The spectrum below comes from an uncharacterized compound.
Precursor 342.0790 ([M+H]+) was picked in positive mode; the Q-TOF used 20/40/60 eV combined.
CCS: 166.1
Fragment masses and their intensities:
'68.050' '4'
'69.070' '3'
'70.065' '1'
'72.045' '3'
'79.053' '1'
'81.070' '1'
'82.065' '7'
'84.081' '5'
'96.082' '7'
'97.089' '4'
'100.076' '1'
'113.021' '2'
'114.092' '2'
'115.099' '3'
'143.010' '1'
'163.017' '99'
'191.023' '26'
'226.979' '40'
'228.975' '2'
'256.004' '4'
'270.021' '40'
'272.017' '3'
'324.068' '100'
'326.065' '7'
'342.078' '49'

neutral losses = H2O (water) to 324.068
formula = C13H15F4NO3S
smiles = O=S(=O)(c1ccc(F)c(C(F)(F)F)c1)N1CCCC(CO)C1
name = {1-[4-fluoro-3-(trifluoromethyl)benzenesulfonyl]piperidin-3-yl}methanol
